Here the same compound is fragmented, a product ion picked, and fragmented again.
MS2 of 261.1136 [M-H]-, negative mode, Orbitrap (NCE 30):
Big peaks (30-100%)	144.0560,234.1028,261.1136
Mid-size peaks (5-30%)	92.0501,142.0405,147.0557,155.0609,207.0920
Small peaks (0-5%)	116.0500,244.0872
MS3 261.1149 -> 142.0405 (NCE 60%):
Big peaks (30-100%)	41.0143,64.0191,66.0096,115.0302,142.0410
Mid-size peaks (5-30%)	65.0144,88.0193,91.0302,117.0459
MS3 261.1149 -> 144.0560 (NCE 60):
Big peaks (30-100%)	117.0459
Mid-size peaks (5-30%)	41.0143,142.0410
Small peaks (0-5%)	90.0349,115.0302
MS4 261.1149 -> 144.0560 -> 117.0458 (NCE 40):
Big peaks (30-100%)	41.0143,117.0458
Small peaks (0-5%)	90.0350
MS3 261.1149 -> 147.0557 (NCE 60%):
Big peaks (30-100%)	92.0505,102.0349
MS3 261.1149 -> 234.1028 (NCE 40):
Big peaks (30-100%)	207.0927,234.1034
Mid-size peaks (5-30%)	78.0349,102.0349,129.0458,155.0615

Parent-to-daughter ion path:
C16H13N4- -(C8H9N)-> C8H4N3-
C16H13N4- -(C8H7N)-> C8H6N3- -(CHN)-> C7H5N2-
C16H13N4- -(CHN)-> C15H12N3-
{"formula": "C16H14N4", "smiles": "c1cncc(C2CC2Nc2ncnc3ccccc23)c1"}
